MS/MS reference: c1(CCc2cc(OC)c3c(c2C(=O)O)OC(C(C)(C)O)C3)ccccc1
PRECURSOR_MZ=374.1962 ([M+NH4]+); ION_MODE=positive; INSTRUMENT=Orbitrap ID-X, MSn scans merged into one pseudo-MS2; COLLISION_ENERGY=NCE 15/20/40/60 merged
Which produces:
	91.054 24 "C7H7+"
	105.070 19 "C8H9+"
	173.060 4 "C11H9O2+"
	189.055 3 "C11H9O3+"
	201.055 7 "C12H9O3+"
	237.091 3 "C16H13O2+"
	243.102 3 "C15H15O3+"
	267.102 5 "C17H15O3+"
	321.149 27 "C21H21O3+"
	339.159 100 "C21H23O4+"
	357.171 9 "C21H25O5+"
